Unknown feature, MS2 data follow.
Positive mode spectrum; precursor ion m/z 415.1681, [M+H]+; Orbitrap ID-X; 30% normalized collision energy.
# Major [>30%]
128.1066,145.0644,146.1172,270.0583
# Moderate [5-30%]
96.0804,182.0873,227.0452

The [M+H]+ assignment implies a neutral mass of 415.1681 - 1.0073 = 414.1608 Da.
Mass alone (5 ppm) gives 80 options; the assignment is C22H26N2O4S, error -1.2 ppm, RDBE 11.
So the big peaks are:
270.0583 C15H12NO2S+, loss of C7H15NO2
182.0873 C9H14N2S+, loss of C13H13O4
146.1172 C7H16NO2+, loss of C15H11NO2S
145.0644 C10H9O+, loss of C12H18N2O3S
128.1066 C7H14NO+, loss of C15H13NO3S
96.0804 C6H10N+, loss of C16H17NO4S
Candidate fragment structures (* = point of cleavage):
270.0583 *C(=O)c1ccsc1NC(=O)c1ccc2c(c1)CCC2
146.1172 *N1CCC(O)(COC)CC1
145.0644 *C(=O)c1ccc2c(c1)CCC2
128.1066 *N1CCC(*)(COC)CC1
The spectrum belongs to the C22H26N2O4S compound COCC1(O)CCN(C(=O)c2ccsc2NC(=O)c2ccc3c(c2)CCC3)CC1.
